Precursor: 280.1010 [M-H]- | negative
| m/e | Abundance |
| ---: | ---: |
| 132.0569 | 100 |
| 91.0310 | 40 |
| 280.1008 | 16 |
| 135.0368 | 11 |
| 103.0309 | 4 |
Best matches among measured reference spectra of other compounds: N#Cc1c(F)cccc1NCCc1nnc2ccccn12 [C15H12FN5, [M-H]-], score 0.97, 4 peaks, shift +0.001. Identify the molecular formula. C15H12FN5. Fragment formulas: 135.0368 C7H4FN2-; 132.0569 C7H6N3-; 103.0309 C6H3N2-. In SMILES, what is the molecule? N#Cc1ccc(NCCc2nnc3ccccn23)c(F)c1. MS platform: Bruker timsTOF Pro 2. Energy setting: stepped 20/40/60 eV. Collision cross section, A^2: 163.3.
